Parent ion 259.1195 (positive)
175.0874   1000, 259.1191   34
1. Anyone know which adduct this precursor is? [M+H]+
2. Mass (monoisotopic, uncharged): 258.1117
3. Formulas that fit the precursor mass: C13H14N4O2 (+2.1 ppm), C11H19N2O3P (-4.3 ppm), C12H19ClN2O2 (-5.0 ppm), C8H14F4N4O (+7.2 ppm); 17 CHNOPSFCl formulas within 10 ppm
4. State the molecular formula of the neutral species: C13H14N4O2
5. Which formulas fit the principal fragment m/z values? 175.0874 C10H11N2O+
6. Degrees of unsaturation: 9
7. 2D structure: c1(NCc2nc(C)no2)ccc2c(c1)C(=O)NCC2
8. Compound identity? 7-{[(3-methyl-1,2,4-oxadiazol-5-yl)methyl]amino}-1,2,3,4-tetrahydroisoquinolin-1-one
9. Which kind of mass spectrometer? Bruker timsTOF Pro 2
10. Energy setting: 20 eV
11. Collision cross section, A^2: 155.5
